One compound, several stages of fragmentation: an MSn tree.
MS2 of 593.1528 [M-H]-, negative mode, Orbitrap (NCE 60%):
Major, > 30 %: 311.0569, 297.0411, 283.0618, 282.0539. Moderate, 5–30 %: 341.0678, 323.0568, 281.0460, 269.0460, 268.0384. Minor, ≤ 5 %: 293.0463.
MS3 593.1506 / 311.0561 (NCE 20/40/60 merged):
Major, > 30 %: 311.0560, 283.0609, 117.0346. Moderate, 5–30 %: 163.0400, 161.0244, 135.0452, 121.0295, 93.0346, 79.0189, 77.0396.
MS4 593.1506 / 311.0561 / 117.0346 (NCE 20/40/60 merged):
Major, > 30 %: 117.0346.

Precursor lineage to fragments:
C27H29O15-, minus C10H18O9 gives C17H11O6-
FORMULA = C27H30O15
SMILES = c12c(O)c(C3OC(CO)C(O)C(O)C3O)c(OC3OC(CO)C(O)C(O)C3O)cc1oc(-c1ccc(O)cc1)cc2=O
NAME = Saponarin
